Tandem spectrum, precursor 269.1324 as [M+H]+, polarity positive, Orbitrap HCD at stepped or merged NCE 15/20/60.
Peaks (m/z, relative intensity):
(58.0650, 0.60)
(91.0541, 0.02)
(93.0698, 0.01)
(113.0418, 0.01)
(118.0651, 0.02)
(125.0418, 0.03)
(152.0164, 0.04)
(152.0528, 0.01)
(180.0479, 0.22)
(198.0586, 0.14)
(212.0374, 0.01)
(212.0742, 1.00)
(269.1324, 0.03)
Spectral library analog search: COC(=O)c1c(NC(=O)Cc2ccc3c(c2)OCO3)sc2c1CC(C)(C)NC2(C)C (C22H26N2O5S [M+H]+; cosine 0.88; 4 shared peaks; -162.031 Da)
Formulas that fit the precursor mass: C13H17F5 (+0.3 ppm), C10H21FN2O3S (-2.1 ppm), C13H20N2O2S (+2.1 ppm), C11H25O3PS (-4.0 ppm), C11H22FO4P (+4.3 ppm); 11 CHNOPSFCl formulas within 5 ppm
MolecularFormula: C13H20N2O2S
Top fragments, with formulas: 212.0742 C10H14NO2S+; 198.0586 C9H12NO2S+; 180.0479 C9H10NOS+; 152.0164 C7H6NOS+; 58.0650 C3H8N+
What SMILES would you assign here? C1(C)(C)NC(C)(C)Cc2c1sc(N)c2C(=O)OC
